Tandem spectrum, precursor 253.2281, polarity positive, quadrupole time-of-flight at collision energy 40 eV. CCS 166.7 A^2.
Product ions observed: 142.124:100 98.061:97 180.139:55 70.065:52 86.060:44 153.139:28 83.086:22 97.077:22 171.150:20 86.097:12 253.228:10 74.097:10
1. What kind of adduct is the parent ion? [M+H]+
2. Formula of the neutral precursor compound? C15H28N2O
3. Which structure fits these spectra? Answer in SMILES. CC(C)CNC(=O)C1CCN(C2CCCCC2)C1
